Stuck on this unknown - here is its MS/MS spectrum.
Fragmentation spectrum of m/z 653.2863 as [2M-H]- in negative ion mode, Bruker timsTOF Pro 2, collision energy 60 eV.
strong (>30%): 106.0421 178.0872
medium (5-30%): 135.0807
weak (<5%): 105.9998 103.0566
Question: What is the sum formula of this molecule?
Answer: C19H21NO4
Question: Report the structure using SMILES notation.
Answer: CCOc1ccc(CC(=O)NCC(C(=O)O)c2ccccc2)cc1
